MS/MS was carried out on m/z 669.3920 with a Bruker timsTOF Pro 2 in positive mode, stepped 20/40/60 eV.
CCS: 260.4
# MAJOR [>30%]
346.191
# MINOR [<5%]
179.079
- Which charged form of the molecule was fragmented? [2M+Na]+
- Give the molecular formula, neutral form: C17H26FN3O2
- Give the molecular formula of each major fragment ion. 346.191 C17H26FN3NaO2+
- Ring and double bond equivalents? 6
- Putative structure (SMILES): CC(C)NC(=O)CCNC(=O)NCC(C)(C)c1ccccc1F
